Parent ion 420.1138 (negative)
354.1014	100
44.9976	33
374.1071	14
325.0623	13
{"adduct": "[M+HCOO]-", "neutral_mass": "375.1150", "candidate_formulas": "C19H19ClFN3O2 (+1.6 ppm), C17H15F2N5O3 (+3.5 ppm), C18H22N3O2PS (-3.8 ppm), C16H25NO5S2 (-4.8 ppm); 53 CHNOPSFCl formulas within 5 ppm", "formula": "C19H19ClFN3O2", "neutral_losses": "CH2O2 (formic acid from the adduct) to 374.1071", "smiles": "CCOc1cc2ncnc(NCc3c(F)cccc3Cl)c2cc1OCC", "instrument": "Orbitrap ID-X", "collision_energy": "15% (normalized)"}
